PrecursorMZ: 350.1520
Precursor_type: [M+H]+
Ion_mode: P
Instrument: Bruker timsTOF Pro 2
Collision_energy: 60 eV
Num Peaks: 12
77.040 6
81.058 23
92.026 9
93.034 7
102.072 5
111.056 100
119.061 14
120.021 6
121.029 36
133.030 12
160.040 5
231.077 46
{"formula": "C17H20FN3O4", "smiles": "CCc1nc(COc2ccc(C(=O)N3CC(F)CC3CO)cc2)no1"}
